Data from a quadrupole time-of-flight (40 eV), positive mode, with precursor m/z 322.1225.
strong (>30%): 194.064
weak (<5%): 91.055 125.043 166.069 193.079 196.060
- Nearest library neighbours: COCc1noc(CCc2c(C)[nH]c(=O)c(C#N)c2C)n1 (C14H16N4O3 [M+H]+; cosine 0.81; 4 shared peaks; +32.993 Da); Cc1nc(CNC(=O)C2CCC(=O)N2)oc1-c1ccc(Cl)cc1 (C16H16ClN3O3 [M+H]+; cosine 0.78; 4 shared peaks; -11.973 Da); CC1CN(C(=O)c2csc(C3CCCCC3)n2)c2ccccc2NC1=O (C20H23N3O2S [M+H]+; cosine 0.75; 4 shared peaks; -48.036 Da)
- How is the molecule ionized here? [M+H]+
- Exact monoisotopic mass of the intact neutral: 321.1147
- Determine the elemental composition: C15H19N3O3S
- IHD? 8
- SMILES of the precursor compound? O=C1CCC(NC(=O)c2csc(C3CCCCC3)n2)C(=O)N1
